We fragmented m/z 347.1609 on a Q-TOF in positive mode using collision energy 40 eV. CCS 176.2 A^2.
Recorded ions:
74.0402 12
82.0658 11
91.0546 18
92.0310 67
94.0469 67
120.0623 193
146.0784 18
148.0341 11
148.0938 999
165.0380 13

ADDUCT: [M+H]+
NEUTRAL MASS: 346.1527
PRECURSOR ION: C16H25F2N2O2S+
FRAGMENTS: 148.0938 C7H12F2N+; 120.0623 C5H8F2N+; 94.0469 C3H6F2N+; 92.0310 C3H4F2N+
FORMULA: C16H24F2N2O2S
RDBE: 5
GROUPS: tertiary amine; sulfonamide; benzene ring; piperidine
SMILES: CC(C)c1ccccc1S(=O)(=O)NC1CCN(CC(F)F)CC1
